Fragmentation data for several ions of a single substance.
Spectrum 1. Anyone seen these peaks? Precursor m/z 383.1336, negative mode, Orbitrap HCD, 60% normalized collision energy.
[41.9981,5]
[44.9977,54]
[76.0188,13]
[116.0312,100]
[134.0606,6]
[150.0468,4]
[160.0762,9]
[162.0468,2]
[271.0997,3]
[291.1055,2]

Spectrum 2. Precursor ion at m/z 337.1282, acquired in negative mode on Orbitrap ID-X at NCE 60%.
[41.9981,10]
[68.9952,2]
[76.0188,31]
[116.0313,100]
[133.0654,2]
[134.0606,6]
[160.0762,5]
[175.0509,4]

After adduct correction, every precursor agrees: 338.1354 from 383.1336 as [M+HCOO]-, 338.1355 from 337.1282 as [M-H]-.
{"formula": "C16H17F3N4O", "fragments": "from the [M-H]- precursor, 134.0606 C8H8NO-, 41.9981 CNO-", "smiles": "Cc1cccc(C(=O)NCc2nnc3n2CCC(C(F)(F)F)C3)c1", "name": "3-methyl-N-{[7-(trifluoromethyl)-5H,6H,7H,8H-[1,2,4]triazolo[4,3-a]pyridin-3-yl]methyl}benzamide"}
